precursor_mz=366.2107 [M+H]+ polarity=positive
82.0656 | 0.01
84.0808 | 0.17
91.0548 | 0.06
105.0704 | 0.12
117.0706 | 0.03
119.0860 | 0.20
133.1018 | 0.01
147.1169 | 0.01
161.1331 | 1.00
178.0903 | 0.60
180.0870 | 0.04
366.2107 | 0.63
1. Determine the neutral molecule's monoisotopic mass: 365.2025
2. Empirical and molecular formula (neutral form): C20H31NO3S
3. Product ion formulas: 178.0903 C7H16NO2S+; 161.1331 C12H17+; 119.0860 C9H11+; 105.0704 C8H9+; 91.0548 C7H7+; 84.0808 C5H10N+
4. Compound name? 1-[4-(ethanesulfonyl)piperidin-1-yl]-2-[3-(2-methylpropyl)phenyl]propan-1-one
5. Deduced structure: CCS(=O)(=O)C1CCN(C(=O)C(C)c2cccc(CC(C)C)c2)CC1
6. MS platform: Bruker timsTOF Pro 2
7. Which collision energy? stepped 20/40/60 eV
8. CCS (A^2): 188.4
